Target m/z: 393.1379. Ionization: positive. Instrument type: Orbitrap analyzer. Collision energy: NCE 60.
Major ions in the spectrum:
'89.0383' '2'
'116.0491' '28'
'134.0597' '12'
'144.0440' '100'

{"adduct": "[M+H]+", "fragments": "144.0440 C9H6NO+; 134.0597 C8H8NO+; 116.0491 C8H6N+", "formula": "C21H20N4O2S", "rdbe": "14", "smiles": "O=C(c1cc2ccccn2c1)N1CCCC(Cc2nc(-c3ccsc3)no2)C1"}
